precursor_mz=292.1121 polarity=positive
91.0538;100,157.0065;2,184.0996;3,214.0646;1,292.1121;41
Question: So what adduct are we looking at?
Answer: [M+H]+
Question: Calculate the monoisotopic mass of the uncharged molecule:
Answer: 291.1041
Question: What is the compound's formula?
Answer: C14H17N3O2S
Question: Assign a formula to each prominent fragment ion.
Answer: 91.0538 C7H7+
Question: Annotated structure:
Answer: CN(C)S(=O)(=O)c1ccc(NCc2ccccc2)nc1
Question: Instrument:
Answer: Orbitrap ID-X
Question: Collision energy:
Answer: NCE 20%
